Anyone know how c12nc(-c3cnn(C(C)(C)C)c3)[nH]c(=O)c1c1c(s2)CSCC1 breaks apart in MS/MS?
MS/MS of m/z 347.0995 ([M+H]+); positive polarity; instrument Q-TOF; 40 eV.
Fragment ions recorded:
{"data": [[291.037, 100, "C12H11N4OS2+"], [247.047, 3], [245.050, 51, "C11H9N4OS+"], [198.005, 5], [154.013, 4], [152.017, 69], [148.039, 3]]}
Collision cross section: 188.2
